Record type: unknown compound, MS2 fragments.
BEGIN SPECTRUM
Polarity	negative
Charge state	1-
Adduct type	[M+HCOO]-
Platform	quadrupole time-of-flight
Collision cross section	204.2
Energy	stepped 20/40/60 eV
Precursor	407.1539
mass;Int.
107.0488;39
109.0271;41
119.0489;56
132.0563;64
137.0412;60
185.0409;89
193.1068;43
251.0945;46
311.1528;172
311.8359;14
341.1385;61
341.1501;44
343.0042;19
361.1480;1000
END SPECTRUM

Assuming [M+HCOO]-, what neutral mass results? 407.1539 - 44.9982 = 362.1557 Da.
Formula: C18H20F2N4O2, +0.7 ppm, RDBE 10 (one of 79 candidates at 10 ppm).
Candidate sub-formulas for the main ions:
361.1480 C18H19F2N4O2-, loss of formic acid from the adduct (CH2O2)
341.1385 C18H18FN4O2-, loss of CH3FO2
137.0412 C8H6FO-, loss of C11H15FN4O3
132.0563 C7H6N3-, loss of C12H15F2NO4
119.0489 C8H7O-, loss of C11H14F2N4O3
107.0488 C7H7O-, loss of C12H14F2N4O3
Substructures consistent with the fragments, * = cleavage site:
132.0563 *c1cc(NC2CC2)ncn1
Conclusion: N-cyclopropyl-6-{2-[3-(difluoromethoxy)phenyl]morpholin-4-yl}pyrimidin-4-amine, C18H20F2N4O2, FC(F)Oc1cccc(C2CN(c3cc(NC4CC4)ncn3)CCO2)c1.
